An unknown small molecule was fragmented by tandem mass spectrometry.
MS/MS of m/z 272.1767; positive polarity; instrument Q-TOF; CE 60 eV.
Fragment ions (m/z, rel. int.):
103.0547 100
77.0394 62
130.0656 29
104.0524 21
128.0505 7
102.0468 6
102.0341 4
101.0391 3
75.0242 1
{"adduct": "[M+H]+", "formula": "C16H21N3O", "smiles": "C=CCC(CC)NC(=O)NC(C)c1cccc(C#N)c1"}
